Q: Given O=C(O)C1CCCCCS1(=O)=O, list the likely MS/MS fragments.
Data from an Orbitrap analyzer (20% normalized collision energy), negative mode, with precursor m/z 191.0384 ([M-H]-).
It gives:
strong (above 30% of base peak) | 63.9620 [O2S-] 147.0480 [C6H11O2S-]
medium (5-30%) | 64.9698 [HO2S-]
